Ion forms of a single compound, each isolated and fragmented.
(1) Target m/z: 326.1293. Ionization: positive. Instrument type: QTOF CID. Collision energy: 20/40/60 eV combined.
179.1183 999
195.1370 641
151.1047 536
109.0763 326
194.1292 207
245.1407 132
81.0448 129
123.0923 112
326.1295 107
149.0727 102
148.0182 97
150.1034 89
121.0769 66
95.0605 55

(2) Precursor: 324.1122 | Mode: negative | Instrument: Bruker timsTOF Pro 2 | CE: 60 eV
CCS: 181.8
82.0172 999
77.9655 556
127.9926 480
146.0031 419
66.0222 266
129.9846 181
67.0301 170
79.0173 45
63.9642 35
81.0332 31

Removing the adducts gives 325.1220 from 326.1293 as [M+H]+; 325.1195 from 324.1122 as [M-H]-.
FORMULA	C13H19N5O3S
FRAGMENTS	from the [M-H]- precursor, 146.0031 C3H4N3O2S-, 127.9926 C3H2N3OS-, 77.9655 NO2S-, 67.0301 C3H3N2-, 66.0222 C3H2N2-
SMILES	CCn1cc(C2OCCCC2NS(=O)(=O)c2ncc[nH]2)cn1
